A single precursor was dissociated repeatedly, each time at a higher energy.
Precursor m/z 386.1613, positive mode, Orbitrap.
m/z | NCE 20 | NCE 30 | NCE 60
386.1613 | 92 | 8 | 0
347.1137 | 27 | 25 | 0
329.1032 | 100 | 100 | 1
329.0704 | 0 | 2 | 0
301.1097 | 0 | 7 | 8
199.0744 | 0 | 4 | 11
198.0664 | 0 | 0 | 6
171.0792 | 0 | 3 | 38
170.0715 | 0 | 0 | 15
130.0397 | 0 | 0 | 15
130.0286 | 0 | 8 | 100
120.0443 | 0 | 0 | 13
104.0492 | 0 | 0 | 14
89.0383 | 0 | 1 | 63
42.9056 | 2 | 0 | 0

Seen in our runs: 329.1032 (C19H13N4O2+) tops the low-energy scan, 130.0286 (C8H4NO+) tops the high-energy scan.
- Precursor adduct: [M+H]+
- Assign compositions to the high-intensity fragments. 329.1032 C19H13N4O2+, 171.0792 C10H9N3+, 170.0715 C10H8N3+, 130.0286 C8H4NO+, 104.0492 C7H6N+, 89.0383 C7H5+
- MolecularFormula: C22H19N5O2
- Write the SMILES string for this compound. Cc1ccc(C(=O)NC2CC2)cc1-n1ncc(C(=O)c2cccc(C#N)c2)c1N
- Chemical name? Acumapimod
